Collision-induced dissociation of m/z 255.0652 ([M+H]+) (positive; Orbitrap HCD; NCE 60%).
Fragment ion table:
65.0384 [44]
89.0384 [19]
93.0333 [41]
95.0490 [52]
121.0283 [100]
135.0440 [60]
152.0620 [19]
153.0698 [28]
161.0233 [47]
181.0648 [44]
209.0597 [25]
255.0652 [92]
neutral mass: 254.0579
candidate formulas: C15H10O4 (+0.1 ppm), C7H12ClFN4O3 (-1.1 ppm), C8H16ClN2O3P (-3.1 ppm), C10H11ClN4O2 (+3.4 ppm); 14 CHNOPSFCl formulas within 5 ppm
formula: C15H10O4
groups: phenol; benzene ring
name: 3',4'-Dihydroxyflavone
smiles: O=c1cc(-c2ccc(O)c(O)c2)oc2ccccc12
